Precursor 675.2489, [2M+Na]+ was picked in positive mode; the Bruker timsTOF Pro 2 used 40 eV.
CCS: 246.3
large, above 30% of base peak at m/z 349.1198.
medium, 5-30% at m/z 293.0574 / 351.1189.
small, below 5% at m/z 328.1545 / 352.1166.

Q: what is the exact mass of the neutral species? 326.1300. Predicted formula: C15H22N2O4S. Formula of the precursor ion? C30H44N4NaO8S2+.
